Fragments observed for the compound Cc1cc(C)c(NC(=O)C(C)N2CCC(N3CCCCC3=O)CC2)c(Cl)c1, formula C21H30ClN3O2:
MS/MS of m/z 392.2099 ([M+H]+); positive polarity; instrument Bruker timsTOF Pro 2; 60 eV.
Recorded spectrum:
Large, 30-100%:
110.097 [C7H12N+], 138.092 [C8H12NO+], 152.108 [C9H14NO+], 166.123 [C10H16NO+]
Medium, 5-30%:
81.070 [C6H9+], 82.066 [C5H8N+], 100.076 [C5H10NO+], 124.112 [C8H14N+], 168.058 [C9H11ClN+], 182.074 [C10H13ClN+], 209.165 [C12H21N2O+]
Small, 0-5%:
70.066 [C4H8N+], 95.086 [C7H11+], 96.081 [C6H10N+], 98.097 [C6H12N+], 108.081 [C7H10N+]
Collision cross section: 197.6
